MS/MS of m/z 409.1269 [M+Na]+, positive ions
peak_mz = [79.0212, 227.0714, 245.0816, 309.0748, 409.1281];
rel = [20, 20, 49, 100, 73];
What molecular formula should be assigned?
C21H22O7
Suggested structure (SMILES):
CC=C(C)C(=O)OC1c2c(ccc3ccc(=O)oc23)OC(C)(C)C1OC(C)=O
Chemical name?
Pteryxin
Organism(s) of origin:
Peucedanum japonicum, Seseli gummiferum and 3 more
Instrument:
Orbitrap ID-X
CE:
NCE 20
